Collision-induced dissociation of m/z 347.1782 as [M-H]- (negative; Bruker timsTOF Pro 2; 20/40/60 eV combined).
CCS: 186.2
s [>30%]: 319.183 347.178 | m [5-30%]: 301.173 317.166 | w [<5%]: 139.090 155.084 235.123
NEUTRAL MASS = 348.1849
CANDIDATE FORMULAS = C19H25FN2O3 (+1.6 ppm), C16H26F2N2O4 (-1.7 ppm), C16H30Cl2N4 (+2.1 ppm), C17H25ClN6 (+7.3 ppm), C15H21FN8O (+9.3 ppm); 41 CHNOPSFCl formulas within 10 ppm
FORMULA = C19H25FN2O3
FRAGMENTS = 319.183 C18H24FN2O2-; 317.166 C18H22FN2O2-; 301.173 C18H22FN2O-
SMILES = O=C(CN1CCCCC(O)C1=O)NCC1(Cc2ccc(F)cc2)CC1
